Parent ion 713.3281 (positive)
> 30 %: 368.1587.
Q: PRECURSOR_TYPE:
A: [2M+Na]+
Q: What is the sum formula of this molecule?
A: C18H23N3O4
Q: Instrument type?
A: Bruker timsTOF Pro 2
Q: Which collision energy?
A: 40 eV
Q: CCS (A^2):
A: 238.1
